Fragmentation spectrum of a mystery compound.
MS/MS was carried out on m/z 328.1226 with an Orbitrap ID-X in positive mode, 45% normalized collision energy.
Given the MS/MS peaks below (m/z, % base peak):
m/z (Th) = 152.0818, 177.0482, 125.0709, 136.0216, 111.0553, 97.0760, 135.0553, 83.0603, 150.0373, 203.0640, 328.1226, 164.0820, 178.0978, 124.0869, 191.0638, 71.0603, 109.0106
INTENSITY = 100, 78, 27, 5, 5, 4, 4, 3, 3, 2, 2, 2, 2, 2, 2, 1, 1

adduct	[M+H]+
neutral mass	327.1154
precursor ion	C16H18N5OS+
fragments	177.0482 C9H9N2S+; 152.0818 C7H10N3O+; 136.0216 C7H6NS+; 135.0553 C7H7N2O+; 111.0553 C5H7N2O+; 83.0603 C4H7N2+
formula	C16H17N5OS
rdbe	11
groups	methoxy; aniline nitrogen; benzene ring; piperazine
name	3-[4-(3-methoxypyrazin-2-yl)piperazin-1-yl]-1,2-benzothiazole
smiles	COc1nccnc1N1CCN(c2nsc3ccccc23)CC1
